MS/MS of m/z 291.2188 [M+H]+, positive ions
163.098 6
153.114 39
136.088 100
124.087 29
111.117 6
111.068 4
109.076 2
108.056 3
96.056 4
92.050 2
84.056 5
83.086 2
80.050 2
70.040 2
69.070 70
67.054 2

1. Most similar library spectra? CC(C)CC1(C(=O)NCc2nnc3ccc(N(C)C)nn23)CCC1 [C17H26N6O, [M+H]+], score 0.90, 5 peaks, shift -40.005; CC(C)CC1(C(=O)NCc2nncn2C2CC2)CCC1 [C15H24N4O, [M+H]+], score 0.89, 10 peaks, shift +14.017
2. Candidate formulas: C14H31N2O2P (-2.7 ppm), C16H26N4O (+3.0 ppm), C16H34S2 (+4.6 ppm), C15H30O5 (+7.6 ppm); 8 CHNOPSFCl formulas within 10 ppm
3. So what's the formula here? C16H26N4O
4. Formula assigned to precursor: C16H27N4O+
5. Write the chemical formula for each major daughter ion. 153.114 C7H13N4+, 136.088 C7H10N3+, 124.087 C6H10N3+, 111.117 C8H15+, 69.070 C5H9+
6. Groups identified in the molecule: amide
7. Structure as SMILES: CC(C)CC1(C(=O)NCCc2nncn2C2CC2)CCC1
8. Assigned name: N-[2-(4-cyclopropyl-4H-1,2,4-triazol-3-yl)ethyl]-1-(2-methylpropyl)cyclobutane-1-carboxamide
9. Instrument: Bruker timsTOF Pro 2
10. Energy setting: 40 eV
11. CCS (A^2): 172.0
